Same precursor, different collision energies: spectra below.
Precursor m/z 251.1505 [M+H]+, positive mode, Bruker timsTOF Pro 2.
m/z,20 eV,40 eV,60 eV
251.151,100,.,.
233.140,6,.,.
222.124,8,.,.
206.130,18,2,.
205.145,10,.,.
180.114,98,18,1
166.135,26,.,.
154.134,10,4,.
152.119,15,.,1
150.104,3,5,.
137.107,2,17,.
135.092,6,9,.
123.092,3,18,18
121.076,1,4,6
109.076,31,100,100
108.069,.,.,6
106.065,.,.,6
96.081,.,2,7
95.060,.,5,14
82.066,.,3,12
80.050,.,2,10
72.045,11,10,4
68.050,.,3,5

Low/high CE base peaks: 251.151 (C12H19N4O2+) / 109.076 (C6H9N2+).
- What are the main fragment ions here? 206.130 C11H16N3O+; 205.145 C11H17N4+; 180.114 C9H14N3O+; 166.135 C9H16N3+; 152.119 C8H14N3+; 137.107 C8H13N2+; 123.092 C7H11N2+; 109.076 C6H9N2+
- Best-fit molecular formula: C12H18N4O2
- Compound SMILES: c12c(cnn1C)CN(C(=O)C1(O)CNC1)CCC2
